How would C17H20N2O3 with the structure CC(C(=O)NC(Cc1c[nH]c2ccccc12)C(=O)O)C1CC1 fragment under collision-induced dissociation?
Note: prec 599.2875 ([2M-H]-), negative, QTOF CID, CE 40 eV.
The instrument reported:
(170.082) 9 C8H12NO3- / (203.082) 4 C11H11N2O2- / (299.140) 100 C17H19N2O3-
Ion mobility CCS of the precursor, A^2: 237.2
